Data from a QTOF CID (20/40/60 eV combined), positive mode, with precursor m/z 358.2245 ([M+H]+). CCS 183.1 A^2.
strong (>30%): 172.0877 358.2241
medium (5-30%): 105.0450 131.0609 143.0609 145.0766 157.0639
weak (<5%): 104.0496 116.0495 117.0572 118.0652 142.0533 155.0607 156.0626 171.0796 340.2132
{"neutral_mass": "357.2165", "precursor_ion": "C19H28N5O2+", "fragments": "340.2132 C19H26N5O+, 172.0877 C10H10N3+, 155.0607 C10H7N2+, 145.0766 C9H9N2+, 143.0609 C9H7N2+, 142.0533 C9H6N2+, 131.0609 C8H7N2+, 105.0450 C6H5N2+", "neutral_losses": "H2O (water) to 340.2132", "formula": "C19H27N5O2", "rdbe": "9", "groups": "amide; alcohol; tertiary amine; pyridine; piperidine; pyrazole", "smiles": "CN(C)C(=O)CC1(O)CCCN(Cc2cn(C)nc2-c2cccnc2)C1"}
